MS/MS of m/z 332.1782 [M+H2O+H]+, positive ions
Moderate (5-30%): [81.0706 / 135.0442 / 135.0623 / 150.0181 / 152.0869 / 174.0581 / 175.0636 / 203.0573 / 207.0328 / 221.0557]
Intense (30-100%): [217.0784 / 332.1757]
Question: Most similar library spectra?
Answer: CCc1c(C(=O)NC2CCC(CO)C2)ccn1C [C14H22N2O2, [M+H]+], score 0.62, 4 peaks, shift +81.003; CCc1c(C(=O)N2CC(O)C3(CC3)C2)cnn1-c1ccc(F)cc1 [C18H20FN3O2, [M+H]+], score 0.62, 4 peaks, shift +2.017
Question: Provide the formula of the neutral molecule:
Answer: C15H21F2N3O2
Question: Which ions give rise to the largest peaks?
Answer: 217.0784 C9H11F2N2O2+, 81.0706 C6H9+
Question: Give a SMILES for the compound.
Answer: C1(NC(=O)c2ncccc2OCC(F)F)CCN(CC)CC1
Question: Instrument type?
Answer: Bruker timsTOF Pro 2
Question: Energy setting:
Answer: 20/40/60 eV combined
Question: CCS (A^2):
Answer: 180.3
